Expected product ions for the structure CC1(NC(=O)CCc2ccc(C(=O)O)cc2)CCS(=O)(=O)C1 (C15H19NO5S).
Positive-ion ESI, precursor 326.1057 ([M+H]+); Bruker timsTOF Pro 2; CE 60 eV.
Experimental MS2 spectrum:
# Intense, 30-100%
77.039 [C6H5+], 103.055 [C8H7+], 105.071 [C8H9+], 131.050 [C9H7O+]
# Moderate, 5-30%
79.055 [C6H7+], 107.050 [C7H7O+], 135.044 [C8H7O2+]
# Faint, 0-5%
91.055 [C7H7+], 102.046 [C8H6+], 133.031 [C5H9O2S+], 149.061 [C9H9O2+]
